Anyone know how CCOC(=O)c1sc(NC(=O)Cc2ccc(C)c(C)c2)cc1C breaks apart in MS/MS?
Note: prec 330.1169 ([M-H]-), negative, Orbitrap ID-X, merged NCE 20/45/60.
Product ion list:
Dominant (>30%) at m/z 330.1168 [C18H20NO3S-].
Intermediate (5-30%) at m/z 82.9955 110.0064 [C5H4NS-] 111.0142 [C5H5NS-] 138.0012 [C6H4NOS-].
Minor (<5%) at m/z 258.0953 [C15H16NOS-].
